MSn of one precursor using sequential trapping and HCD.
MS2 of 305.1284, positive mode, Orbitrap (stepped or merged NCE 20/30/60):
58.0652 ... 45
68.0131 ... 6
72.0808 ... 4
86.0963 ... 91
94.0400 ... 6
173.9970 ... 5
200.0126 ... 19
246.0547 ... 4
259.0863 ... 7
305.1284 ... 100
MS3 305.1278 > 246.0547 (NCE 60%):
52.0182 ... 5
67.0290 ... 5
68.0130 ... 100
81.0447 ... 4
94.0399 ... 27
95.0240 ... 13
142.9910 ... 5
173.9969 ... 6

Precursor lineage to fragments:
C11H21N4O4S+ -(C3H9N)-> C8H12N3O4S+
1. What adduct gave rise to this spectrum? [M+H]+
2. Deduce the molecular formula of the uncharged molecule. C11H20N4O4S
3. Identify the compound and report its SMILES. CCOC(=O)c1cn[nH]c1S(=O)(=O)NCCN(C)CC
